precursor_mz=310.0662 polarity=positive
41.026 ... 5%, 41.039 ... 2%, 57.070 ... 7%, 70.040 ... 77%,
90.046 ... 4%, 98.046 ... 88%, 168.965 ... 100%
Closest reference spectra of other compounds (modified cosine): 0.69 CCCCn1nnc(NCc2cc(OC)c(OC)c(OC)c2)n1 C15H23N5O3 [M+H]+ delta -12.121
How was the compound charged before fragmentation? [M+H]+
Chemical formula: C12H16BrN5
What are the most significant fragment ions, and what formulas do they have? 168.965 C7H6Br+; 98.046 C2H4N5+; 90.046 C7H6+; 57.070 C4H9+
Assigned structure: CCCCn1nnc(NCc2ccc(Br)cc2)n1
Instrument: Orbitrap ID-X
Collision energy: NCE 60
